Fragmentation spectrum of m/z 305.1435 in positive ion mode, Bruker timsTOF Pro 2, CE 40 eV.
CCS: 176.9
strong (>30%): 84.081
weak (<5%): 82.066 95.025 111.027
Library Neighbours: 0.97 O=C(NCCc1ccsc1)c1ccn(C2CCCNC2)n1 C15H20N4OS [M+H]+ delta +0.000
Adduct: [M+H]+
Candidate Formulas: C16H26Cl2O (+0.5 ppm), C7H22ClFN8S (+0.5 ppm), C15H20N4OS (+1.5 ppm), C7H19ClF2N8O (+7.8 ppm); 31 CHNOPSFCl formulas within 10 ppm
Formula: C15H20N4OS
Fragments: 84.081 C5H10N+
Diagnostic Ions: 84.081 = tetrahydropyridinium (piperidine type)
Smiles: s1cccc1CCNC(=O)c1ccn(C2CCCNC2)n1
